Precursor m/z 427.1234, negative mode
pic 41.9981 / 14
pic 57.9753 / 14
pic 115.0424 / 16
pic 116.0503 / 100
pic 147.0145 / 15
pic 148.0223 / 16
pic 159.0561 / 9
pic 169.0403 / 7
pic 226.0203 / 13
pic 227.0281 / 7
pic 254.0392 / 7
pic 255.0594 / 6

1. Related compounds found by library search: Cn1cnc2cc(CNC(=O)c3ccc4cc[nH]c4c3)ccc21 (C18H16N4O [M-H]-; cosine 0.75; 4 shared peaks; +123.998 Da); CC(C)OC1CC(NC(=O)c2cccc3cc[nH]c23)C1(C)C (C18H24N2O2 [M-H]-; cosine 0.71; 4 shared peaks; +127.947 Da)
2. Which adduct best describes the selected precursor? [M-H]-
3. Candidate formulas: C24H20N4O2S (0.0 ppm), C10H21ClF4N8O4 (-0.9 ppm), C17H20N10S2 (-1.6 ppm), C10H26F2N6O6S2 (-3.9 ppm), C18H31Cl2FN2S2 (+4.0 ppm); 122 CHNOPSFCl formulas within 5 ppm
4. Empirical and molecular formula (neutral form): C24H20N4O2S
5. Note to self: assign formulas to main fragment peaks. 148.0223 C8H6NS-; 147.0145 C8H5NS-; 116.0503 C8H6N-; 115.0424 C8H5N-; 41.9981 CNO-
6. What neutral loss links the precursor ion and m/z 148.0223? C16H13N3O2
7. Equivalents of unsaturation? 17
8. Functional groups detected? amide; lactam; benzene ring; pyridine; indole
9. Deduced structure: CCN1C(=O)c2cccnc2Sc2cc(CNC(=O)c3cccc4[nH]ccc34)ccc21
10. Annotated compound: N-[(6-ETHYL-5-OXO-5,6-DIHYDROPYRIDO[2,3-B][1,5]BENZOTHIAZEPIN-9-YL)METHYL]-1H-INDOLE-4-CARBOXAMIDE
11. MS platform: Orbitrap ID-X
12. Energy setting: 60% (normalized)
